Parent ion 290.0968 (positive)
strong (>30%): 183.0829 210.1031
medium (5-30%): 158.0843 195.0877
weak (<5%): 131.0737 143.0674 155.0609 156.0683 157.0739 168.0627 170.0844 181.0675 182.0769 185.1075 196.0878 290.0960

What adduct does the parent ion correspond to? [M+H]+
Which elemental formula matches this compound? C14H15N3O2S
MS2 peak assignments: 210.1031 C13H12N3+, 196.0878 C12H10N3+, 158.0843 C10H10N2+
Deduced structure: Cc1cccc2c(NCCS(C)(=O)=O)c(C#N)cnc12
MS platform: Bruker timsTOF Pro 2
Which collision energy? 40 eV
Collision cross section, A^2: 167.0
